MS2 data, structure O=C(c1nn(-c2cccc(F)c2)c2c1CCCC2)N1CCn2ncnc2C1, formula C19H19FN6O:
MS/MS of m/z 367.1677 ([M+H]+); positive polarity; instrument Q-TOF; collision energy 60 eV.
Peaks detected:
243.0931 (rel. 100) "C14H12FN2O+"
95.0296 (rel. 38) "C6H4F+"
173.0517 (rel. 34) "C10H6FN2+"
122.0402 (rel. 22)
148.0561 (rel. 20)
215.0619 (rel. 12) "C12H8FN2O+"
161.0554 (rel. 9)
200.0747 (rel. 9) "C12H9FN2+"
Collision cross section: 194.0
